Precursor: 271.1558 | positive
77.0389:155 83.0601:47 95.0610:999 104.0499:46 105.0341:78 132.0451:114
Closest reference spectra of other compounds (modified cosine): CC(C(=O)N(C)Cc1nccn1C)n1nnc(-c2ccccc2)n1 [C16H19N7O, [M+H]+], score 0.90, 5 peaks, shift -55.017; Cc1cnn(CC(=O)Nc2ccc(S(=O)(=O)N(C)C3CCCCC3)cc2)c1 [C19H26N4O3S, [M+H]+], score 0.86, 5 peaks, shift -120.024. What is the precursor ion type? [M+H]+. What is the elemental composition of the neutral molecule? C15H18N4O. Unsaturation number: 9. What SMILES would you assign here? n1ccn(C)c1CNc1ccccc1C(=O)NC1CC1. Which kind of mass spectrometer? Bruker timsTOF Pro 2. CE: 60 eV. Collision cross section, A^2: 163.4.
